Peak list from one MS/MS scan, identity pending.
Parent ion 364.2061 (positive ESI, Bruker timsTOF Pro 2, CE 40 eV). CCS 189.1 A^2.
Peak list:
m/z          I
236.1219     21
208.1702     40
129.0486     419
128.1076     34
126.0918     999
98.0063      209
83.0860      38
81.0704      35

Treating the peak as [M+H]+ leaves a neutral of 364.2061 - 1.0073 = 363.1988 Da.
Q: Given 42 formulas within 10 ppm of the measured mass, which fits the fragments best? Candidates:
C12H29N9S2 +0.2 ppm, 99%
C19H29N3O2S +2.1 ppm, 100%
C16H27F2N3O4 +5.1 ppm, 100%
C12H26FN9OS +6.4 ppm, 100%
C14H27F2N7S -7.8 ppm, 100%
No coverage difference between C19H29N3O2S and C16H27F2N3O4 was observed; formula = C19H29N3O2S (+2.1 ppm, RDBE 7).
Here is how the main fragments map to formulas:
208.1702 C13H22NO+, loss of C6H8N2OS
129.0486 C5H9N2S+, loss of C14H21NO2
128.1076 C7H14NO+, loss of C12H16N2OS
126.0918 C7H12NO+, loss of C12H18N2OS
98.0063 C4H4NS+, loss of C15H26N2O2
83.0860 C6H11+, loss of C13H19N3O2S
81.0704 C6H9+, loss of C13H21N3O2S
Fragmentation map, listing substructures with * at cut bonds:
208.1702 *C1CCC(NC(=O)CC2CCCC2)CC1
129.0486 *N(C)Cc1cscn1
128.1076 *NC(=O)CC1CCCC1
126.0918 *NC(=O)CC1CCCC1
Output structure CN(Cc1cscn1)C(=O)C1CCC(NC(=O)CC2CCCC2)CC1, formula C19H29N3O2S.
